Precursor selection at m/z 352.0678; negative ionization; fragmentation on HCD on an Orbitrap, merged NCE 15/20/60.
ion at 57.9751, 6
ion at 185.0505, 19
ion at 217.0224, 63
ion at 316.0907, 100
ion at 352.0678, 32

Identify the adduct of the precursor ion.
[M+Cl]-
Possible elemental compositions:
C12H25Cl2NO2S (+0.3 ppm), C13H14F3N3O3 (-1.0 ppm), C10H15N5O7 (+3.9 ppm), C21H16ClN (+4.0 ppm), C16H16FN3OS (-4.5 ppm); 28 CHNOPSFCl formulas within 5 ppm
Formula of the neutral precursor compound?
C16H16FN3OS
Structure, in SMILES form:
CC(C)(C)NC(=O)c1csc2nc(-c3ccc(F)cc3)cn12
